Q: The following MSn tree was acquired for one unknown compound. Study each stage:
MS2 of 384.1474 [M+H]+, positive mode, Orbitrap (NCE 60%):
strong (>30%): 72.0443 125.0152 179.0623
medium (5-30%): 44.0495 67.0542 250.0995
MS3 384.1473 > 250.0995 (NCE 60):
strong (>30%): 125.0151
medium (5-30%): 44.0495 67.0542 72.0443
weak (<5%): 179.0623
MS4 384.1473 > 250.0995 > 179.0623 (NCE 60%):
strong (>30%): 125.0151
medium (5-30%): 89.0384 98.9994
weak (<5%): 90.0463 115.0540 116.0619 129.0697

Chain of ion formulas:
C21H23ClN3O2+ -(C7H6N2O)-> C14H17ClNO+ -(C3H5NO)-> C11H12Cl+
Question: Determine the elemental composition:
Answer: C21H22ClN3O2
Question: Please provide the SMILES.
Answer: O=C(NCCn1cc(-c2ccco2)cn1)C1(c2ccc(Cl)cc2)CCCC1
